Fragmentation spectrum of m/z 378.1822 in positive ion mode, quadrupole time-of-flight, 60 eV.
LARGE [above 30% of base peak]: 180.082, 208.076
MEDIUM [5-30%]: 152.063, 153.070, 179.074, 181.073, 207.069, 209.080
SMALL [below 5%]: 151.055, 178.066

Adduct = [M+H]+
Precursor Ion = C22H24N3O3+
Fragments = 208.076 C14H10NO+, 207.069 C14H9NO+, 180.082 C13H10N+, 179.074 C13H9N+, 178.066 C13H8N+
Formula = C22H23N3O3
Groups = amide, benzene ring, pyridine, furan
Smiles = O=C(CCCNC(=O)C1CC1)NC(c1cccnc1)c1cc2ccccc2o1
